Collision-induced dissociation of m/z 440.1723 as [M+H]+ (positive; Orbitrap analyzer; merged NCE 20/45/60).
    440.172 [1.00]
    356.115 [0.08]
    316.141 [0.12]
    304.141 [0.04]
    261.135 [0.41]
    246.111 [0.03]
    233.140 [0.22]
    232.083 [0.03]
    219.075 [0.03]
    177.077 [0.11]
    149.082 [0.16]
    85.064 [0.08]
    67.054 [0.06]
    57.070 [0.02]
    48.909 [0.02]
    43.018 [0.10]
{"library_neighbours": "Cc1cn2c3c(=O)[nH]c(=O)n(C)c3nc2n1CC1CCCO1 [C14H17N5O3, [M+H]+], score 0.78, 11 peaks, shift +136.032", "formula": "C22H22FN5O4", "groups": "ketone; benzene ring; imidazole; pyrimidine; aryl fluoride", "smiles": "Cc1cn2c3c(=O)n(CC(=O)c4ccc(F)cc4)c(=O)n(C)c3nc2n1CC1CCCO1"}
